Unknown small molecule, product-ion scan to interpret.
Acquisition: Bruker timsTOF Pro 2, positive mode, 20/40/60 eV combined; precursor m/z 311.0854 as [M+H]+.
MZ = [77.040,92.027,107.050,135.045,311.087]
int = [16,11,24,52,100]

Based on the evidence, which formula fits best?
C17H14N2O2S
Resolved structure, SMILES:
COc1cccc(C(=O)Nc2scnc2-c2ccccc2)c1
